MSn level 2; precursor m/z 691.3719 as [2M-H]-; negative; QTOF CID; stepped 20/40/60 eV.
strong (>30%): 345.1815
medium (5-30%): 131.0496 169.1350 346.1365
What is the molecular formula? C19H26N2O4. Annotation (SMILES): CC(C)(C)C(=O)N1CCN(C(=O)CCc2ccccc2C(=O)O)CC1.
